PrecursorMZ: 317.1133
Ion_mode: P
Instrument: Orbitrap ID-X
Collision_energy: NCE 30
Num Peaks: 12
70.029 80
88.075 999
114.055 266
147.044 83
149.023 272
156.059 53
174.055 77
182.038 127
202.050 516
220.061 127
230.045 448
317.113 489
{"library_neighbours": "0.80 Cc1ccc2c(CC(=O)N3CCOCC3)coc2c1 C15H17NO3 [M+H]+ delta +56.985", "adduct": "[M+H]+", "candidate_formulas": "C16H16N2O5 (+0.3 ppm), C10H22Cl2N4O3 (-2.8 ppm), C19H15F3O (-4.7 ppm); 30 CHNOPSFCl formulas within 5 ppm", "formula": "C16H16N2O5", "groups": "amide; benzene ring; morpholine", "smiles": "O=C(Cc1cc(-c2ccc3c(c2)OCO3)on1)N1CCOCC1"}
